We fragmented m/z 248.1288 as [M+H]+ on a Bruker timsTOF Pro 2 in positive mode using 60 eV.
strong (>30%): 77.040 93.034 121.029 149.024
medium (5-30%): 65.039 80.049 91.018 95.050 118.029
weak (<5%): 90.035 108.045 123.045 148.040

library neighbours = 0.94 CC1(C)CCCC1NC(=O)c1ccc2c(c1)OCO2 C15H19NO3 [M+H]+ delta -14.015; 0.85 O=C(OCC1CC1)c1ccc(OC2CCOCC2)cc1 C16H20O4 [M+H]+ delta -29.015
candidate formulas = C7H17N7OS (0.0 ppm), C14H17NO3 (+2.8 ppm), C7H14FN7O2 (+9.0 ppm); 9 CHNOPSFCl formulas within 10 ppm
formula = C14H17NO3
precursor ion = C14H18NO3+
diagnostic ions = 77.040 = phenyl
smiles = CC1CCCC1NC(=O)c1ccc2c(c1)OCO2
